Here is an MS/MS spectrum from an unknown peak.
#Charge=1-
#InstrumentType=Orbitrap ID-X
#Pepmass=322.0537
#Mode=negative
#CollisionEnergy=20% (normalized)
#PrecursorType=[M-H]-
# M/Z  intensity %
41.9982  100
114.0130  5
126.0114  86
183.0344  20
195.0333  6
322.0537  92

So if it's [M-H]-, the molecule itself is 322.0537 + 1.0073 = 323.0610 Da.
40 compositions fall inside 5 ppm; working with C13H14ClN5OS (+0.7 ppm; RDBE 9).
Reading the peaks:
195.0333 C9H8ClN2O-, loss of C4H5N3S
183.0344 C6H7N4OS-, loss of C7H6ClN
126.0114 C6H5ClN-, loss of C7H8N4OS
114.0130 C3H4N3S-, loss of C10H9ClN2O
41.9982 CNO-, loss of C12H13ClN4S; cyanate
Substructures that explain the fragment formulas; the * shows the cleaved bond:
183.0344 *C(=O)NC1CN(c2nnc(*)s2)C1
126.0114 *Nc1cccc(Cl)c1
114.0130 *N(*)c1nnc(C)s1
Taken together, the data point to 1-(3-Chlorophenyl)-3-[1-(5-methyl-1,3,4-thiadiazol-2-yl)azetidin-3-yl]urea (C13H14ClN5OS; Cc1nnc(N2CC(NC(=O)Nc3cccc(Cl)c3)C2)s1).
